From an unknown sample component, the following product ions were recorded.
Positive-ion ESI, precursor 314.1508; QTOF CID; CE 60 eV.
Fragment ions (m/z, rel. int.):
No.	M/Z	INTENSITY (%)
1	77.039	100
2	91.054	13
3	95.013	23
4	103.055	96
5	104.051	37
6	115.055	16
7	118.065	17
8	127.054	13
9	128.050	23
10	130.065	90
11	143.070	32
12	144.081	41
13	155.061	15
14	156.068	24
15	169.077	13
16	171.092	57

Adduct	[M+H]+
Precursor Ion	C17H20N3O3+
Fragments	171.092 C11H11N2+; 156.068 C10H8N2+; 77.039 C6H5+
Formula	C17H19N3O3
Name	methyl 1-{[(3-methyl-1-phenyl-1H-pyrazol-4-yl)methyl]carbamoyl}cyclopropane-1-carboxylate
Smiles	COC(=O)C1(C(=O)NCc2cn(-c3ccccc3)nc2C)CC1
